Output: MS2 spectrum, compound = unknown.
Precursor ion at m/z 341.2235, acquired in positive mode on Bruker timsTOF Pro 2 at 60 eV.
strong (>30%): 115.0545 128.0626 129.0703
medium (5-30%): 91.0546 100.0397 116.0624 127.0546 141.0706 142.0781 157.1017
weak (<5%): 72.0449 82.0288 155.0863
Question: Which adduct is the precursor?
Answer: [M+H]+
Question: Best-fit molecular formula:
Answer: C21H28N2O2
Question: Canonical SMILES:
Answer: O=C(CCC(=O)NC1CCCC1)NCC1C2CCc3ccccc3C21
